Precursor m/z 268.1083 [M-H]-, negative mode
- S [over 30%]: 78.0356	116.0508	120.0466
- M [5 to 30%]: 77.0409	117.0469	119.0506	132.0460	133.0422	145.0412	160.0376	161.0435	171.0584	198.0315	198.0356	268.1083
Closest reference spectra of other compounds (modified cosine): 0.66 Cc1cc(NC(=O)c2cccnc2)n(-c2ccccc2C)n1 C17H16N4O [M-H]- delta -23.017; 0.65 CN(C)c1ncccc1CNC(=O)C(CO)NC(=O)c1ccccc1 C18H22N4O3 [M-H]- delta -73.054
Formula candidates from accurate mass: C15H15N3O2 (-3.2 ppm), C9H20ClN3O4 (+5.0 ppm), C13H14F3N3 (+5.9 ppm), C12H16FN3O3 (-7.4 ppm); 19 CHNOPSFCl formulas within 10 ppm
What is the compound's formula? C15H15N3O2
The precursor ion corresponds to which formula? C15H14N3O2-
Structure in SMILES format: O=C(CNC(=O)c1ccccc1)NCc1ccncc1
MS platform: Bruker timsTOF Pro 2
Collision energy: 40 eV
Collision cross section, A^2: 165.5
